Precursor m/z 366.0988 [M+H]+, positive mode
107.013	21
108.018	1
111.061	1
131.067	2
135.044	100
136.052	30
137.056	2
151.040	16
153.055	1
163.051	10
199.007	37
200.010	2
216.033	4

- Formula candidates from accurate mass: C17H16FNO7 (+1.2 ppm), C15H18F3NO4S (+1.8 ppm), C16H19F4NS2 (+5.5 ppm); 114 CHNOPSFCl formulas within 10 ppm
- Assigned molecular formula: C15H18F3NO4S
- Detected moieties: sulfonamide, benzene ring, trifluoromethyl
- Elucidated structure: O=S(=O)(NC1CCC(C(F)(F)F)CC1)c1ccc2c(c1)OCCO2
- Instrument: Bruker timsTOF Pro 2
- Energy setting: 40 eV
- Collision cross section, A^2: 179.3
